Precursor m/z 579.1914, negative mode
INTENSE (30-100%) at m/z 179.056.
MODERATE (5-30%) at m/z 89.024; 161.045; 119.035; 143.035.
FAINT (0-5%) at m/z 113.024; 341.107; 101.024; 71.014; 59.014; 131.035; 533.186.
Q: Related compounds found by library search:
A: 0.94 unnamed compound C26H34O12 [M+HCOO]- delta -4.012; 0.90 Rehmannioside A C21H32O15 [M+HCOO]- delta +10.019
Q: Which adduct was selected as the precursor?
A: [M+HCOO]-
Q: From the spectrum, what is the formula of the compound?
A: C23H34O14
Q: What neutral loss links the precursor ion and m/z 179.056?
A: C18H24O10
Q: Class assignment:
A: Organooxygen compounds / Carbohydrates and carbohydrate conjugates
Q: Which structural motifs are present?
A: alcohol; methoxy; glycoside; benzene ring
Q: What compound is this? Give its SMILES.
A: C1(O)C(O)C(CO)OC(OCC=Cc2cc(OC)c(OC3OC(CO)C(O)C(O)C3O)c(OC)c2)C1O
Q: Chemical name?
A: Isosyringinoside
Q: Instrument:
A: Orbitrap ID-X
Q: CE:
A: 15% (normalized)
